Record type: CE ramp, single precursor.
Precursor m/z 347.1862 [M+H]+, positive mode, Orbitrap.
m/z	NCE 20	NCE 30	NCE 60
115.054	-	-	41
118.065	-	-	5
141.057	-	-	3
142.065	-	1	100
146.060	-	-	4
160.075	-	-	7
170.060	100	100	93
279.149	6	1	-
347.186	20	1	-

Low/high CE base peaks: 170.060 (C11H8NO+) / 142.065 (C10H8N+).
- Propose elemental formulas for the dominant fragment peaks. 170.060 C11H8NO+; 142.065 C10H8N+
- Chemical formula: C21H22N4O
- Deduced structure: c1(C(=O)N2C3CCC2CC(n2cccn2)C3)ccc(-n2cccc2)cc1
